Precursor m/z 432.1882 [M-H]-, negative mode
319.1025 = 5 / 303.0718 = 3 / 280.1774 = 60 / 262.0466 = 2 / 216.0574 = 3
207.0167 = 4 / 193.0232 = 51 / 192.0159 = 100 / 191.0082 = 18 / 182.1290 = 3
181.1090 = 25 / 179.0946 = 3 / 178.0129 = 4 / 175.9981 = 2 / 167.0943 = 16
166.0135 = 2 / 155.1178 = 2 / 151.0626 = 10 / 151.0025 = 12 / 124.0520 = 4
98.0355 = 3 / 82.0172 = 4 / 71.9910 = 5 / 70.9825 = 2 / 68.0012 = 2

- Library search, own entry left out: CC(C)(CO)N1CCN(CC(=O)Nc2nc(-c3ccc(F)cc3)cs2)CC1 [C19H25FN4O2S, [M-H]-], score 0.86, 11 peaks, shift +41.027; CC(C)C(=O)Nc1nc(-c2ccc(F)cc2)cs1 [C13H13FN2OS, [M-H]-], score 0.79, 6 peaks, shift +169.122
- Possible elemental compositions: C21H28FN5O2S (+1.6 ppm), C20H32FNO6S (+4.7 ppm), C15H35N3O7S2 (+8.9 ppm), C17H37ClNO7P (-9.6 ppm); 133 CHNOPSFCl formulas within 10 ppm
- Provide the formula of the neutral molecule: C21H28FN5O2S
- SMILES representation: CC(C)CNC(=O)CN1CCN(CC(=O)Nc2nc(-c3ccc(F)cc3)cs2)CC1
- Instrument: Bruker timsTOF Pro 2
- Which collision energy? 60 eV
- Collision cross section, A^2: 207.4
